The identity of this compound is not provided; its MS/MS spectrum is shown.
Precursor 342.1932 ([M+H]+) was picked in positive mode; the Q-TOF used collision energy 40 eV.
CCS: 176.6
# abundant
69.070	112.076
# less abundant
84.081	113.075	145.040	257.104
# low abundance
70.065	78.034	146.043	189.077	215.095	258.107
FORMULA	C18H23N5O2
SMILES	O=C(N1CCCCC1)N1CCN(c2cc(=O)n3ccccc3n2)CC1
